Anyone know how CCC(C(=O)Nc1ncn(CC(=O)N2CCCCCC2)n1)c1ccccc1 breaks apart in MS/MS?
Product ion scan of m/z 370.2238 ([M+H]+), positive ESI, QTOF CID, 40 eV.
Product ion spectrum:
m/z	I(rel) %	Annotation
98.0972	100	C6H12N+
224.1513	68	C10H18N5O+
91.0549	53	C7H7+
140.1080	21	C8H14NO+
119.0862	18	C9H11+
112.1129	16	C7H14N+
370.2238	12	C20H28N5O2+
234.1355	12	C11H16N5O+
100.1131	10	C6H14N+
125.0468	10	C4H5N4O+
97.0516	7	C3H5N4+
352.2144	3	C20H26N5O+
182.1295	2
Collision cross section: 200.3
